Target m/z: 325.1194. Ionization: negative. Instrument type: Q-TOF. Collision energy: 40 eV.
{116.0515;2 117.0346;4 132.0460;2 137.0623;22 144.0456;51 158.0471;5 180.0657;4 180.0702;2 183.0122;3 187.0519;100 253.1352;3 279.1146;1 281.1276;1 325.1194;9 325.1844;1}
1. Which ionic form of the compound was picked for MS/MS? [M-H]-
2. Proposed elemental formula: C18H18N2O4
3. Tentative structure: O=C(NC1C2CCC(C2)C1C(=O)O)c1coc(-c2ccccc2)n1
